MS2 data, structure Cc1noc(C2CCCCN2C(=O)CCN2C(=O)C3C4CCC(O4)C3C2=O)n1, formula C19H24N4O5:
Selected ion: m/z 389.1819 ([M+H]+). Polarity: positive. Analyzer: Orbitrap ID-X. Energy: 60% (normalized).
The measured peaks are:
(55.018, 1.000) / (79.054, 0.099) / (84.081, 0.483) / (95.049, 0.096) / (123.044, 0.102) / (150.055, 0.060) / (152.071, 0.039) / (168.066, 0.081) / (180.066, 0.222) / (194.081, 0.152) / (198.076, 0.149) / (222.076, 0.166)
